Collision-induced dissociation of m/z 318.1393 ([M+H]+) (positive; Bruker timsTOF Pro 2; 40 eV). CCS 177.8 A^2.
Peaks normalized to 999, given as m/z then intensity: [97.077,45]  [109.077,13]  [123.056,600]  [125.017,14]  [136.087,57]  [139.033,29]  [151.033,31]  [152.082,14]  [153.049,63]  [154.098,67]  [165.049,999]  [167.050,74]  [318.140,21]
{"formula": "C15H19N5OS", "smiles": "Cc1cc(C(=O)N(C)Cc2c(C)nc3sc(C)cn23)n(C)n1"}
